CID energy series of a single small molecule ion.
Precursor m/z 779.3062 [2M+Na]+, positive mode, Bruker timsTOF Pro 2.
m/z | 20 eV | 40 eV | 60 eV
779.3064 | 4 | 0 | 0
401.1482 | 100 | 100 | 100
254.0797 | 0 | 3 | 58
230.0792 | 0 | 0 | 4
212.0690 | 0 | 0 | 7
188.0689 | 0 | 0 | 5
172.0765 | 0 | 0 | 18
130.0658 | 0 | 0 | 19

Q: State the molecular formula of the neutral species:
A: C22H22N2O4
Q: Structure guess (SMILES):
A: c12ccccc1C=CN(C(C)=O)C2CC(=O)NC(Cc1ccccc1)C(=O)O
